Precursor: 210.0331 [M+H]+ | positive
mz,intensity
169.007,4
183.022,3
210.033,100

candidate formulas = C8H7N3O2S (-0.4 ppm), C7H9ClFNO3 (+1.6 ppm), C6HF2N7 (-1.6 ppm), C8H4F5N (-2.7 ppm); 6 CHNOPSFCl formulas within 5 ppm
formula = C8H7N3O2S
smiles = Cn1cc(-c2ncc(C(=O)O)s2)cn1
instrument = Orbitrap ID-X
collision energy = 20% (normalized)
